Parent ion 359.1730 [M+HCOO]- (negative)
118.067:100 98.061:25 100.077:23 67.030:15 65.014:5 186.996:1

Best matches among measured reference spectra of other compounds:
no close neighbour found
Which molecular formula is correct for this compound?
C17H22N4O2
Precursor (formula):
C18H23N4O4-
Assigned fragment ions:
118.067 C8H8N-, 100.077 C5H10NO-, 98.061 C5H8NO-
Elucidated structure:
O=C(NCc1ccc(Cn2cccn2)cc1)NCC1(O)CCC1
Instrument:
Bruker timsTOF Pro 2
Energy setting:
40 eV
CCS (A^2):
192.6
